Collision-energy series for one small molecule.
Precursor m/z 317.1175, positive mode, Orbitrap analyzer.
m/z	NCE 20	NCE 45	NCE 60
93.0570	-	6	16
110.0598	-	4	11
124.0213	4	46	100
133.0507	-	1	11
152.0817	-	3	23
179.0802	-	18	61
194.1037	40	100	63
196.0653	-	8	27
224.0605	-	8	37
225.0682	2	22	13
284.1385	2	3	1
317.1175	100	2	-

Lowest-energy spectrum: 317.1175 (C14H17N6OS+) on top. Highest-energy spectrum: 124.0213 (C6H6NS+) on top.
Adduct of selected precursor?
[M+H]+
From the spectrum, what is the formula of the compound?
C14H16N6OS
Proposed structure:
COc1nn(C)cc1-c1nnc(SCc2ccccn2)n1C
